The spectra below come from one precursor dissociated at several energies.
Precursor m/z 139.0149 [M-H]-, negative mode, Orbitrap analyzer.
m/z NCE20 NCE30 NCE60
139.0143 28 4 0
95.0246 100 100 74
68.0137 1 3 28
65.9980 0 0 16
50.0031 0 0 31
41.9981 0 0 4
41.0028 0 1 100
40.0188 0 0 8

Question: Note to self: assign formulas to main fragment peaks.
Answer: 95.0246 C4H3N2O-
Question: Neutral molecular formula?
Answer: C5H4N2O3
Question: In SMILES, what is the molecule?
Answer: O=C(O)c1c[nH]ncc1=O
Question: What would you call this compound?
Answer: 5-hydroxypyridazine-4-carboxylic acid
